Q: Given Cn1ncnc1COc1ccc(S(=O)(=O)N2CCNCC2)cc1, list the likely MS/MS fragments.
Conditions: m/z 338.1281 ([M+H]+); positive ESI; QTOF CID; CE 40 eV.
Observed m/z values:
252.044:3[C10H10N3O3S+] 204.077:4 190.098:3[C10H12N3O+] 188.082:9[C10H10N3O+] 170.071:3[C10H8N3+] 160.087:4[C9H10N3+] 96.056:100[C4H6N3+] 85.076:63[C4H9N2+]
Ion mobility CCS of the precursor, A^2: 176.1
